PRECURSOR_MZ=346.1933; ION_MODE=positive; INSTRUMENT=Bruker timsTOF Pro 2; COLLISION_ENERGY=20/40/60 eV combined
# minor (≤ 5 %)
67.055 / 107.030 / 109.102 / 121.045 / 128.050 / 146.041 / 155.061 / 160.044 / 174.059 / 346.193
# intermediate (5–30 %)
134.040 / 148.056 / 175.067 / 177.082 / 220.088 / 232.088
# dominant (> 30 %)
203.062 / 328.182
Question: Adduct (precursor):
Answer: [M+H]+
Question: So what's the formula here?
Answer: C19H24FN3O2
Question: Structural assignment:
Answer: Cn1cc(-c2ccc(F)c(C(=O)NCCC3CCCCC3O)c2)cn1
